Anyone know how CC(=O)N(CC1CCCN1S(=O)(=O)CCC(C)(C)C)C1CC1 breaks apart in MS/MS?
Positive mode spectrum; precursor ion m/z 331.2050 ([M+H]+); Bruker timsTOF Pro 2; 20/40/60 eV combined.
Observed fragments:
strong (>30%): 113.084 [C6H11NO+] 126.092 [C7H12NO+] 182.142 [C10H18N2O+]
medium (5-30%): 70.066 [C4H8N+] 84.081 [C5H10N+] 94.066 [C6H8N+] 96.081 [C6H10N+] 108.081 [C7H10N+] 110.097 [C7H12N+] 122.097 [C8H12N+] 123.104 [C8H13N+] 125.084 [C7H11NO+] 289.195 [C14H29N2O2S+] 331.205 [C16H31N2O3S+]
weak (<5%): 80.050 [C5H6N+] 82.065 [C5H8N+] 83.073 [C5H9N+] 85.053 [C4H7NO+] 181.134 [C10H17N2O+] 197.129
CCS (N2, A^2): 180.8
